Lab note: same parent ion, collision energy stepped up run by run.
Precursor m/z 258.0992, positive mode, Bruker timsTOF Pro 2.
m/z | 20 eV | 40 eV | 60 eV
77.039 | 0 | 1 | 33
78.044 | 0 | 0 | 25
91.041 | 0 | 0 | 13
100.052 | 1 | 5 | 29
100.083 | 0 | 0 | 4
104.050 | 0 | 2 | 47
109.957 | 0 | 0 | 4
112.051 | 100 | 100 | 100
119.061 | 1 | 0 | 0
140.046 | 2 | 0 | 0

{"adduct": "[M+H]+", "fragments": "112.051 C4H6N3O+; 100.052 C3H6N3O+; 77.039 C6H5+", "formula": "C12H11N5O2", "smiles": "Cn1cnn(Cc2nc(-c3ccccc3)no2)c1=O"}
